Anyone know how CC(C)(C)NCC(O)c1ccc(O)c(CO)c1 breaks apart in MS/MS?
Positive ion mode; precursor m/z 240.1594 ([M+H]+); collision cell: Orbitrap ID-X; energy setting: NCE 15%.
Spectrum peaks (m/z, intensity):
strong (>30%): 222.1488 166.0862 148.0756
medium (5-30%): 240.1591
